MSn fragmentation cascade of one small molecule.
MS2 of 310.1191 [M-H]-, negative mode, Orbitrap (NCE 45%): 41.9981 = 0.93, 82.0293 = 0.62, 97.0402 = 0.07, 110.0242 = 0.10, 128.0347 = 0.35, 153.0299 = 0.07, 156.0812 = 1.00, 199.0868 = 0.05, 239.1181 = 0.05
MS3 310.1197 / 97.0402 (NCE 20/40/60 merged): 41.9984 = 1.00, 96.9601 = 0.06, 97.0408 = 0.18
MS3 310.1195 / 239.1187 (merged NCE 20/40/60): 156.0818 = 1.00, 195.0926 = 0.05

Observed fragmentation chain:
C17H16N3O3-, minus C13H11NO2 gives C4H5N2O-
C17H16N3O3-, minus C2HNO2 gives C15H15N2O-
Q: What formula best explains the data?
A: C17H17N3O3
Q: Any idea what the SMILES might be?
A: Cc1ccc2nc(C)cc(C(=O)NC3CCC(=O)NC3=O)c2c1
